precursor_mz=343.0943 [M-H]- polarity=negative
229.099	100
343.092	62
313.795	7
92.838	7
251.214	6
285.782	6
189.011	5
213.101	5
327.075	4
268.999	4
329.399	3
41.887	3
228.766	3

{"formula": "C17H17ClN4O2", "smiles": "O=C(NCc1cccc(NC(=O)C2CCC2)c1)c1ncncc1Cl", "instrument": "Bruker timsTOF Pro 2", "collision_energy": "20/40/60 eV combined", "ccs": "204.2"}
